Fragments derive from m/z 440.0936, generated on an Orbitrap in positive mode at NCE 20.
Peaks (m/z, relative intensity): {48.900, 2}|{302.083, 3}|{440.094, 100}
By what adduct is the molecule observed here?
[M+H]+
What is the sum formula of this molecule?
C21H18ClN5O2S
What's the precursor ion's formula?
C21H19ClN5O2S+
Molecular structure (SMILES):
Cc1c(N=C2SCC(=O)N2N=Cc2ccccc2Cl)c(=O)n(-c2ccccc2)n1C
